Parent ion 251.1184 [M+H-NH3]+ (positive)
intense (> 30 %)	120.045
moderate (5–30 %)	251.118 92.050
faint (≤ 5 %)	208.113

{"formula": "C16H17N3O", "precursor_ion": "C16H15N2O+", "fragments": "120.045 C7H6NO+; 92.050 C6H6N+", "smiles": "Cc1cncc(C(=O)NC2Cc3ccccc3C2N)c1", "instrument": "Bruker timsTOF Pro 2", "collision_energy": "20 eV", "ccs": "158.8"}
